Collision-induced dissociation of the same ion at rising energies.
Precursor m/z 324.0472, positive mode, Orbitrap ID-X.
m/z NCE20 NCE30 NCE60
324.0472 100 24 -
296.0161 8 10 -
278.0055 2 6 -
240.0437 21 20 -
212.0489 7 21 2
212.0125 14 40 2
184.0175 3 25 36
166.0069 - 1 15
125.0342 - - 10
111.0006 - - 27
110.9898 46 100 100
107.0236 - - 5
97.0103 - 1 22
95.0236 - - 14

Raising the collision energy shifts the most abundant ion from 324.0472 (C13H14N3O3S2+) to 110.9898 (C5H3OS+).
1. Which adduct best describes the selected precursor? [M+H]+
2. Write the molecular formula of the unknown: C13H13N3O3S2
3. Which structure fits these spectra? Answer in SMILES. CCOC(=O)c1cnc(SCC(=O)c2cccs2)nc1N
4. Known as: ethyl 4-amino-2-{[2-oxo-2-(2-thienyl)ethyl]sulfanyl}-5-pyrimidinecarboxylate
